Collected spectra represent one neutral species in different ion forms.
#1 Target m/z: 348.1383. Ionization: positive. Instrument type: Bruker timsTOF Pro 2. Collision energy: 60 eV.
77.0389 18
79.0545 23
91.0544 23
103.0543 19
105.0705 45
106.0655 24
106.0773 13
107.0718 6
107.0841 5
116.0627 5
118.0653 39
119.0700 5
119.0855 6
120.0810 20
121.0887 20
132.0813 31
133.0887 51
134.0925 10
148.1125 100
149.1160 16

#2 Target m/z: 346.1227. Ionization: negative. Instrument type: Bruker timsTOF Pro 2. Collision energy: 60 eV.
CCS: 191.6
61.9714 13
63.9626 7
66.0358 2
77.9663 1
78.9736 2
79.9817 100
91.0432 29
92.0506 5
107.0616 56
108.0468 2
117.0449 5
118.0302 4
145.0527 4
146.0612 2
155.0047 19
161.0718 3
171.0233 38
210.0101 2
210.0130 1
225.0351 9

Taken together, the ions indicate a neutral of 347.1310 from 348.1383 as [M+H]+, 347.1300 from 346.1227 as [M-H]-.
FORMULA: C17H21N3O3S
FRAGMENTS: from the [M-H]- precursor, 171.0233 C6H7N2O2S-, 155.0047 C6H5NO2S-, 91.0432 C6H5N-, 79.9817 H2NO2S-, 61.9714 NOS-
NAME: 2-[(2,5-dimethylphenyl)amino]-N-(3-sulfamoylphenyl)propanamide
SMILES: Cc1ccc(C)c(NC(C)C(=O)Nc2cccc(S(N)(=O)=O)c2)c1
